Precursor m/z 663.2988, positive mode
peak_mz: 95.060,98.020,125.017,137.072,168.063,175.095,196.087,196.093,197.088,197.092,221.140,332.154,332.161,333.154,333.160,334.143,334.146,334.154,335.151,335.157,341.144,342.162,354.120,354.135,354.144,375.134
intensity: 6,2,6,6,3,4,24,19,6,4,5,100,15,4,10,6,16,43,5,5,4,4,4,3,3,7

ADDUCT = [2M+H]+
FORMULA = C18H22ClN3O
GROUPS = amide, benzene ring, pyrrolidine, pyrazole, aryl chloride
SMILES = Cn1cc(CCC(=O)N2CCCC2Cc2ccccc2Cl)cn1
INSTRUMENT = Bruker timsTOF Pro 2
COLLISION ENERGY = 20/40/60 eV combined
CCS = 251.1
